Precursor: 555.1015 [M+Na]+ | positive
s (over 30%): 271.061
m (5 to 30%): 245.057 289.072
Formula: C27H20N2O10
Class: Diphenylethers
Groups: ester; lactam; imide; aldehyde; phenol; methoxy; benzene ring
Smiles: C1=CC(OC(=O)c2ccc(OC)c(Oc3cc(C=O)ccc3O)c2)C2C(=CO1)C=C1C(=O)N(C)C(=O)C(=O)N12
Name: Dethiosecoemestrin
Main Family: Trichocomaceae
Instrument: Orbitrap ID-X
Collision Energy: NCE 45%
